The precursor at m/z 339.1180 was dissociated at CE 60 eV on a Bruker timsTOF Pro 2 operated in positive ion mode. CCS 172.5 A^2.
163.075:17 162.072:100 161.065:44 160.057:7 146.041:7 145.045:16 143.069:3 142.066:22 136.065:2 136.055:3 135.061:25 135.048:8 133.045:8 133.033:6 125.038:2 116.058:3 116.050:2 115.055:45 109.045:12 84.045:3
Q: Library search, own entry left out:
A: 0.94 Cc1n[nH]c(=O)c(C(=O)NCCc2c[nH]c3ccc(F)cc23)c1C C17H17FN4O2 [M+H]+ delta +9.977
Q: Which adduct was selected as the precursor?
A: [M+H]+
Q: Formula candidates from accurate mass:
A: C10H19ClN6O5 (+0.5 ppm), C16H19FN2O3S (+2.0 ppm), C13H23O8P (-6.9 ppm), C12H23Cl2F3N2O (-9.6 ppm); 83 CHNOPSFCl formulas within 10 ppm
Q: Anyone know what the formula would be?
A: C16H19FN2O3S
Q: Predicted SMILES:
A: O=C(CC1CCS(=O)(=O)C1)NCCc1c[nH]c2cc(F)ccc12
